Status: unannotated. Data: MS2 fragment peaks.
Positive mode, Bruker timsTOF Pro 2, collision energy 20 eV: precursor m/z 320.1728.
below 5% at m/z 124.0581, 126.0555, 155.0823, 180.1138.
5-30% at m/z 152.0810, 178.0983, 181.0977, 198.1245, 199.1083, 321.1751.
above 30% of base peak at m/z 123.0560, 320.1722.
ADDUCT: [M+H]+
NEUTRAL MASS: 319.1644
PRECURSOR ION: C15H22N5O3+
FRAGMENTS: 181.0977 C9H13N2O2+; 178.0983 C9H12N3O+; 123.0560 C6H7N2O+
FORMULA: C15H21N5O3
SMILES: Cc1[nH]c(C)nc1C(=O)N1CC(N2CC(C(=O)NC)CC2=O)C1
